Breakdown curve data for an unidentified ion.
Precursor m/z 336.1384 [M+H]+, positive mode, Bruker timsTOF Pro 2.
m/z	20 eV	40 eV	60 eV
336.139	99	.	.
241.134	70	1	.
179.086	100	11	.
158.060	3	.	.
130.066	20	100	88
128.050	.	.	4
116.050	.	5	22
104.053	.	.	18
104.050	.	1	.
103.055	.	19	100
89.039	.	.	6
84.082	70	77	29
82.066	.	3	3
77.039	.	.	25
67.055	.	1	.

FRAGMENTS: 241.134 C15H17N2O+, 130.066 C9H8N+, 116.050 C8H6N+, 104.053 C4H10NS+, 103.055 C8H7+, 84.082 C5H10N+, 77.039 C6H5+
FORMULA: C16H21N3O3S
SMILES: CS(=O)(=O)NC1CCN(C(=O)CCc2ccc(C#N)cc2)CC1
